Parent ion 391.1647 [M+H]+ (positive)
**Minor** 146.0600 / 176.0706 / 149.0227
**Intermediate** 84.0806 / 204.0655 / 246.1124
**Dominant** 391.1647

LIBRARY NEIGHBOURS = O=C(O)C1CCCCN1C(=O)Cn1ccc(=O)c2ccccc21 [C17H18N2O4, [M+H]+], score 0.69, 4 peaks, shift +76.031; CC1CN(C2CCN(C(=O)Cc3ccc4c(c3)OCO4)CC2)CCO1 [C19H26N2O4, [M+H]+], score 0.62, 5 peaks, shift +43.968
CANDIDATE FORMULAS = C23H22N2O4 (-1.4 ppm), C17H31N2O2PS2 (+2.5 ppm), C16H22N8O2S (-3.1 ppm), C23H25ClF2O (+3.1 ppm); 59 CHNOPSFCl formulas within 5 ppm
FORMULA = C23H22N2O4
SMILES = O1COc2ccc(CC(=O)N3CCC(Oc4cccc5cccnc45)CC3)cc21
INSTRUMENT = Orbitrap ID-X
COLLISION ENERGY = 20% (normalized)
